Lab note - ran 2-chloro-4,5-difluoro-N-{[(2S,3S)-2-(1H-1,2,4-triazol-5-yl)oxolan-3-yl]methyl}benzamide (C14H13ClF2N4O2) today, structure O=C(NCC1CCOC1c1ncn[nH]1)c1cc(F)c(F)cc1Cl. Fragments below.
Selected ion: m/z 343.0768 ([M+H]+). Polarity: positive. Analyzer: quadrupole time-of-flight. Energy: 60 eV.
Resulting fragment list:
strong (>30%): 146.981 [C6H2ClF2+] 174.976 [C7H2ClF2O+] 174.988
medium (5-30%): 78.034 [C5H4N+] 83.050 [C5H7O+] 95.061 96.984 122.072
weak (<5%): 82.040 [C3H4N3+] 96.019 [C3H2N3O+] 107.049 112.013 120.056 [C6H6N3+] 121.064 124.086 [C6H10N3+] 134.072
Ion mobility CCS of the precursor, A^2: 173.3
